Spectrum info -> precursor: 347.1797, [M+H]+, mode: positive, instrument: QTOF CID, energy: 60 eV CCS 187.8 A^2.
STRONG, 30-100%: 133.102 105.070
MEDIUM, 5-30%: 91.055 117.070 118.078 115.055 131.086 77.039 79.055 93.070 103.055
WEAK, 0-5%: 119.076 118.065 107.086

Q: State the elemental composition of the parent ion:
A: C19H27N2O2S+
Q: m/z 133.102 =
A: C10H13+
Q: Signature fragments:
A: 91.055 = benzyl/tropylium, 77.039 = phenyl
Q: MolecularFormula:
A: C19H26N2O2S
Q: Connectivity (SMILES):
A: Cc1cc(C)c(CNC(C)c2cccc(NS(C)(=O)=O)c2)cc1C
Q: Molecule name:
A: N-[3-(1-{[(2,4,5-trimethylphenyl)methyl]amino}ethyl)phenyl]methanesulfonamide
